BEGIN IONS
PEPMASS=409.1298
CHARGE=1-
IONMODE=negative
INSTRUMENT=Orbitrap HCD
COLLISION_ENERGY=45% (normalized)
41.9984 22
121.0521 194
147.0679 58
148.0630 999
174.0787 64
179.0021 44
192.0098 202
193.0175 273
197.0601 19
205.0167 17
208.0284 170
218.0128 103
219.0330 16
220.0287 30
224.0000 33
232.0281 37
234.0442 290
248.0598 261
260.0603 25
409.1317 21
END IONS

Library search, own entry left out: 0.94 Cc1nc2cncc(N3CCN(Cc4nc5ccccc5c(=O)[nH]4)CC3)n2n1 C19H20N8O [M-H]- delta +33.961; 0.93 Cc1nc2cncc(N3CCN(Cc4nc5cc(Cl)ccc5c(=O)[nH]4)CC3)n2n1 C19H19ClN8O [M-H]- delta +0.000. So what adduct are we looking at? [M-H]-. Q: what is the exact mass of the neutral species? 410.1370. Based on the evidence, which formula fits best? C19H19ClN8O. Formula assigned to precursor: C19H18ClN8O-. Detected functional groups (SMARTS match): tertiary amine, benzene ring, piperazine, pyrimidine, aryl chloride. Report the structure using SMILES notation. Cc1nc2cncc(N3CCN(Cc4nc5ccc(Cl)cc5c(=O)[nH]4)CC3)n2n1.
